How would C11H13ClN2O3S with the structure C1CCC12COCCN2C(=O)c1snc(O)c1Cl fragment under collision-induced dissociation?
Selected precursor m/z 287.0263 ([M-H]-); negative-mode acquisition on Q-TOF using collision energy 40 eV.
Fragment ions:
287.027  0.36 C11H12ClN2O3S-
258.996  1.00 C9H8ClN2O3S-
223.019  0.23 C9H7N2O3S-
194.987  0.13 C7H3N2O3S-
193.007  0.06 C8H5N2O2S-
179.999  0.07 C7H4N2O2S-
166.991  0.10 C6H3N2O2S-
132.939  0.03 C3ClNOS-
73.971  0.09
Ion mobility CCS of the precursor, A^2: 163.6
